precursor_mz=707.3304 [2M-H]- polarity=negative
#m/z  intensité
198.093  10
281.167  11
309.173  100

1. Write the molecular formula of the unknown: C19H22N4O3
2. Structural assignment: Cc1cccc(C2CC2C(=O)N2CCCC(n3cc(C(=O)O)nn3)C2)c1
3. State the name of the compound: rac-1-{1-[(1R,2R)-2-(3-methylphenyl)cyclopropanecarbonyl]piperidin-3-yl}-1H-1,2,3-triazole-4-carboxylic acid
4. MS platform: Bruker timsTOF Pro 2
5. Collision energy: 40 eV
6. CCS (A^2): 265.7
